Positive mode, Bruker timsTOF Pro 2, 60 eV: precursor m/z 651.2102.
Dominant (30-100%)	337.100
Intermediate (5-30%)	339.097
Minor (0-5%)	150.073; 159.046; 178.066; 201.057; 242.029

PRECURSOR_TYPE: [2M+Na]+. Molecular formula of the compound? C14H19FN2O3S. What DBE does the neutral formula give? 6. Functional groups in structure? amide; sulfonamide; benzene ring; aryl fluoride. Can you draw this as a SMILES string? CCN(CC)S(=O)(=O)CC(=O)N1CCc2ccc(F)cc21.
